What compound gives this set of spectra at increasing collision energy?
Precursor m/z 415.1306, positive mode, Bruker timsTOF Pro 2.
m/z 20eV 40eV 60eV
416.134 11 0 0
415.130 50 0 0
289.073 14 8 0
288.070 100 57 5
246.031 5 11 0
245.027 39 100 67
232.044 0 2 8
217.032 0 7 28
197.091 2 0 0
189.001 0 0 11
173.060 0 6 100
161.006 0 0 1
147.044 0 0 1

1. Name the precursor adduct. [M+H]+
2. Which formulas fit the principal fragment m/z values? 288.070 C15H14NO3S+; 245.027 C13H9O3S+; 217.032 C12H9O2S+
3. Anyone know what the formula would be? C19H21F3N2O3S
4. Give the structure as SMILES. O=C(NCCN(CC)CC(F)(F)F)c1ccc(-c2ccc3c(c2)OCCO3)s1
5. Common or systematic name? 5-(2,3-dihydro-1,4-benzodioxin-6-yl)-N-{2-[ethyl(2,2,2-trifluoroethyl)amino]ethyl}thiophene-2-carboxamide
